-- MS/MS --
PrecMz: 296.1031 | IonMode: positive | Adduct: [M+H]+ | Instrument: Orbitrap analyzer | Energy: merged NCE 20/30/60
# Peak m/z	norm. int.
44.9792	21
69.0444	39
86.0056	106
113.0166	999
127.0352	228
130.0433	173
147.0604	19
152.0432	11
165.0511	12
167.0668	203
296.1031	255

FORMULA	C14H15F2N3S
SMILES	NCc1c[nH]c(=S)n1C1CCc2c(F)cc(F)cc2C1
NAME	Nepicastat
